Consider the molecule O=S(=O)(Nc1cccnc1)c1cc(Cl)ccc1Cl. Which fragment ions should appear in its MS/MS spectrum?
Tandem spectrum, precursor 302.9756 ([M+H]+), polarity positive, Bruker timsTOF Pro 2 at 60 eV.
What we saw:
INTENSE (above 30% of base peak): 67.042 / 94.053 [C5H6N2+] / 93.045 [C5H5N2+]. FAINT (below 5%): 115.055.
